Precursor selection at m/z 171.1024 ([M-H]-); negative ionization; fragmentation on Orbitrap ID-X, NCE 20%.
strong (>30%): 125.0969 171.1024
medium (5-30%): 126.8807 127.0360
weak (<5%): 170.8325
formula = C9H16O3
precursor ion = C9H15O3-
fragments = 125.0969 C8H13O-
smiles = CCC1CCC(O)(C(=O)O)CC1
